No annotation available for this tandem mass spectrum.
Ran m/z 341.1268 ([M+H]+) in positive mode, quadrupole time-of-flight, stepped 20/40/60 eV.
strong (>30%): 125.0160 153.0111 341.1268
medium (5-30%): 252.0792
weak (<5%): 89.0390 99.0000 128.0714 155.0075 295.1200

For [M+H]+ the neutral molecule weighs 341.1268 - 1.0073 = 340.1195.
Within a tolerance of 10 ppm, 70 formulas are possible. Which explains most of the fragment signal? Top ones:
C16H21ClN2O4 +1.6 ppm, 100%
C15H21N2O5P +2.1 ppm, 100%
C14H20N4O4S -2.9 ppm, 100%
C14H17FN4O5 +3.6 ppm, 100%
On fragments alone C16H21ClN2O4 and C15H21N2O5P are a draw. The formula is C16H21ClN2O4 (+1.6 ppm, RDBE 7).
Product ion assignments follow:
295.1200 C15H20ClN2O2+, loss of formic acid (or H2O + CO) (CH2O2)
252.0792 C13H15ClNO2+, loss of C3H7NO2
153.0111 C8H6ClO+, loss of C8H16N2O3
125.0160 C7H6Cl+, loss of C9H16N2O4; chlorobenzyl
89.0390 C7H5+, loss of C9H17ClN2O4
Assigned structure N(C)(CC(=O)O)CC1CN(C(=O)c2ccc(Cl)cc2C)CCO1; molecular formula C16H21ClN2O4.
